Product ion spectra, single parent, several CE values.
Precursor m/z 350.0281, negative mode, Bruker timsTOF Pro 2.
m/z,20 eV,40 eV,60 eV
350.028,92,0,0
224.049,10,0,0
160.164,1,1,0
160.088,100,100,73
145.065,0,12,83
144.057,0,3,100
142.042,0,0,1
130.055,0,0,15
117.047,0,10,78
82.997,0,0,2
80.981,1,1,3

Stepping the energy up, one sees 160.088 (C9H10N3-) lose its lead to 144.057 (C8H6N3-).
Name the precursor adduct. [M-H]-. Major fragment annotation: 224.049 C9H10N3O2S-; 160.088 C9H10N3-; 144.057 C8H6N3-; 130.055 C8H6N2-; 117.047 C7H5N2-. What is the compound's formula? C14H13N3O4S2. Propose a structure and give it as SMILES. CN(C)c1ccc(C#N)c(NS(=O)(=O)c2cc(C(=O)O)cs2)c1.
